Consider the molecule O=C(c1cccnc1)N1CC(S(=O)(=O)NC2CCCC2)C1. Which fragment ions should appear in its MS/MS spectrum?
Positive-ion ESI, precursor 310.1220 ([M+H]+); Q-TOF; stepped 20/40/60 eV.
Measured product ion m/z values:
78.0339 7
79.0417 24
80.0492 8
106.0291 10
108.0449 17
135.0559 23
147.0559 21
310.1228 100
Collision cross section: 179.0
